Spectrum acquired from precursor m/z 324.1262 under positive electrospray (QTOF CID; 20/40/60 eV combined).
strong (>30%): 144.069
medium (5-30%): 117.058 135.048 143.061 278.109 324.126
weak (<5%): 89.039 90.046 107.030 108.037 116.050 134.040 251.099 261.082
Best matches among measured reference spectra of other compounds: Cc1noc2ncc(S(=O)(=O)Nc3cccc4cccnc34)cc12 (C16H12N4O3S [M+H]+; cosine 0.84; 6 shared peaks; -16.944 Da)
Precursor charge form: [M+H]+
Monoisotopic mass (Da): 323.1182
Identify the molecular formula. C17H14FN5O
MS2 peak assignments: 143.061 C9H7N2+, 135.048 C8H6FN+, 134.040 C8H5FN+, 116.050 C8H6N+, 89.039 C7H5+
In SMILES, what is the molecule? N#Cc1ccc(F)cc1CNc1ccc(-n2cc(CO)nn2)cc1
What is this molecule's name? 4-fluoro-2-[({4-[4-(hydroxymethyl)-1H-1,2,3-triazol-1-yl]phenyl}amino)methyl]benzonitrile
